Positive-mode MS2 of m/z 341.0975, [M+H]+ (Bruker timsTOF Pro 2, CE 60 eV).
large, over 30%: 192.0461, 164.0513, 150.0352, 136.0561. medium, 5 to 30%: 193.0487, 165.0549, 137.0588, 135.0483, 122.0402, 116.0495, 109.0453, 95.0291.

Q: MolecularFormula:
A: C15H17FN2O4S
Q: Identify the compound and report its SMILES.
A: CC1(NC(=O)c2cc3c(cc2F)NC(=O)CC3)CCS(=O)(=O)C1
